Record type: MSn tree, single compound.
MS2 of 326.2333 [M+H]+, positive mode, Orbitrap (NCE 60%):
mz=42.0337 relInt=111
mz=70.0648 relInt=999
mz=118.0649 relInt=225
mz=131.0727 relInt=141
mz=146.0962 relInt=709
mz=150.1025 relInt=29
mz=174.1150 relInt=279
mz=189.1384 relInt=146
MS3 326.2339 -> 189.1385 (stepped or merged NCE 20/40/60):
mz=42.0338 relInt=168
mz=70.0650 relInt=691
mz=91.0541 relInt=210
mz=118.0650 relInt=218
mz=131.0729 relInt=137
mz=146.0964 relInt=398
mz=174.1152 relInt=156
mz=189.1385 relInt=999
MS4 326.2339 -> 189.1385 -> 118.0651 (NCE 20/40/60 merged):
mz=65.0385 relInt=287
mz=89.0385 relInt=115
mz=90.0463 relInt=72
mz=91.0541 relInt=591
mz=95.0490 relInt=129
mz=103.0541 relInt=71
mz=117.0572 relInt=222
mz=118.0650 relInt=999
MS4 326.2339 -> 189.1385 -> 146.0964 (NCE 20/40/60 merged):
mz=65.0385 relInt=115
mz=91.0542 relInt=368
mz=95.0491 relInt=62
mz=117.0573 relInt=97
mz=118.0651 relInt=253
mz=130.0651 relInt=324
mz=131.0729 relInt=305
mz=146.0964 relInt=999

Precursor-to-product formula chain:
C19H28N5+ -(C7H11N3)-> C12H17N2+ -(C4H9N)-> C8H8N+
C19H28N5+ -(C7H11N3)-> C12H17N2+ -(C2H5N)-> C10H12N+
1. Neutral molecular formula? C19H27N5
2. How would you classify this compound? Diazinanes / Piperazines
3. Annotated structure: Cc1ccccc1N1CCN(CCc2nnc3n2CCCC3)CC1
4. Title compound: Dapiprazole
